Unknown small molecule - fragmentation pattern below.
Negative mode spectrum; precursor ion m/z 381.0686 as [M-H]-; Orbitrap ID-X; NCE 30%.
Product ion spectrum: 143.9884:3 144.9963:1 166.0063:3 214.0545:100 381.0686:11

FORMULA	C17H19ClN2O4S
SMILES	Cc1ccc(Cl)cc1NC(=O)c1cc(S(=O)(=O)N2CCCC2)c(C)o1
